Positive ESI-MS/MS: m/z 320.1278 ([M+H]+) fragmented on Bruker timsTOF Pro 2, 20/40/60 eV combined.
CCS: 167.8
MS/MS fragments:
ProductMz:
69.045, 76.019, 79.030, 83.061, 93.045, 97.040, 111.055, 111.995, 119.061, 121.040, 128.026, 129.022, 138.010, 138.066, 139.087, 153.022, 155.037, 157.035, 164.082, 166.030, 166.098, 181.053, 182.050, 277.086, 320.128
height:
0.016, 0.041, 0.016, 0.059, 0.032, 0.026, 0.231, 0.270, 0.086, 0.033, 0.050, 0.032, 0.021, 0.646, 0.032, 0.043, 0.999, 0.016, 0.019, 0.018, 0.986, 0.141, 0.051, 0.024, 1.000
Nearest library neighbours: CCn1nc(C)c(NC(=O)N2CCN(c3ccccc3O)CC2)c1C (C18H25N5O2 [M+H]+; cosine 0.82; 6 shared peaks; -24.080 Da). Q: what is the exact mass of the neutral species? 319.1200. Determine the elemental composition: C15H18ClN5O. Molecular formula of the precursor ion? C15H19ClN5O+. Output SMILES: CCn1ccnc(N2CCN(c3ccc(Cl)cn3)CC2)c1=O.
